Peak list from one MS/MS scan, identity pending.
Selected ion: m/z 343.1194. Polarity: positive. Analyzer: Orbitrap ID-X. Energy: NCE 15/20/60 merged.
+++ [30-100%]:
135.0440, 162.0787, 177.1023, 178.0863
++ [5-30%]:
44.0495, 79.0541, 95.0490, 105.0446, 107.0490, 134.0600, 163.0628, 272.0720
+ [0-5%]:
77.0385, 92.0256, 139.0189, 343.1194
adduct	[M+H]+
formula	C17H15FN4O3
groups	amide, methoxy, benzene ring, aryl fluoride
smiles	COc1ccccc1C(=O)NCCn1nnc2ccc(F)cc2c1=O
